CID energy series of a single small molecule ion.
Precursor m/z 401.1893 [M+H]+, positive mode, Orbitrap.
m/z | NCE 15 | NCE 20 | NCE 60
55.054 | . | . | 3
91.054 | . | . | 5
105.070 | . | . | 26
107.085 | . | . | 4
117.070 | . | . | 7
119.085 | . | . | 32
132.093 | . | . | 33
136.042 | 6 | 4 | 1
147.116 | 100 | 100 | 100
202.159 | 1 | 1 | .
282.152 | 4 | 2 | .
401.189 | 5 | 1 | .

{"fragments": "147.116 C11H15+, 132.093 C10H12+, 119.085 C9H11+", "formula": "C22H28N2O3S", "smiles": "CC(C)(C)c1ccc(CN(C(=O)Nc2ccccc2)C2CCS(=O)(=O)C2)cc1"}
